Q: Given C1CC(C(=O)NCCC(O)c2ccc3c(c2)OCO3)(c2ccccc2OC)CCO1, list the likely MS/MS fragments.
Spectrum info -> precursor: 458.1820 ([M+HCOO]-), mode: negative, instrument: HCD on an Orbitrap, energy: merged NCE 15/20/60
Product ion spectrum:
dominant: 44.9976, 202.0863, 412.1757. intermediate: 204.1022.
